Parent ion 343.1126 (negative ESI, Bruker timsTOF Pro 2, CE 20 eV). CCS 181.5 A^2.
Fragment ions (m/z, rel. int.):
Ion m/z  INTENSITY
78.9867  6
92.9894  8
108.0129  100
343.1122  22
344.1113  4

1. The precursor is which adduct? [M-H]-
2. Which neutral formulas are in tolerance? C18H20N2O3S (+1.2 ppm), C15H18F6O2 (-3.6 ppm), C10H25ClN6OS2 (-6.1 ppm); 81 CHNOPSFCl formulas within 10 ppm
3. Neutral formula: C18H20N2O3S
4. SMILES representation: CNS(=O)(=O)CC(=O)N1Cc2ccccc2C(c2ccccc2)C1
